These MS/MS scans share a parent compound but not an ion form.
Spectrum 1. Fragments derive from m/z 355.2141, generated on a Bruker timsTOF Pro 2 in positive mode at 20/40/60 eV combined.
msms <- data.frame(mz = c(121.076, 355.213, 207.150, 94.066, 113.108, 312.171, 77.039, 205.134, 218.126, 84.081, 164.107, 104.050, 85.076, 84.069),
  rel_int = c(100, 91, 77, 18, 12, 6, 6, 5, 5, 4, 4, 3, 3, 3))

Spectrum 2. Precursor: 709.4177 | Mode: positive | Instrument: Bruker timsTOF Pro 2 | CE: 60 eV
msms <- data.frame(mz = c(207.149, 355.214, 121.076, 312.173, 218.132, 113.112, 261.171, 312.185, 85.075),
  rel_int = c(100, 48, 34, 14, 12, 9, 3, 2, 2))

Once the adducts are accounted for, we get 354.2068 from 355.2141 as [M+H]+; 354.2052 from 709.4177 as [2M+H]+.
Question: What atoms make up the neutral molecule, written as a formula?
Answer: C20H26N4O2
Question: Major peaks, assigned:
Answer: from the [2M+H]+ precursor, 355.214 C20H27N4O2+, 261.171 C14H21N4O+, 207.149 C12H19N2O+, 121.076 C7H9N2+
Question: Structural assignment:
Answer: O=C(C1CCc2[nH]ncc2C1)N1CCN(CCOc2ccccc2)CC1
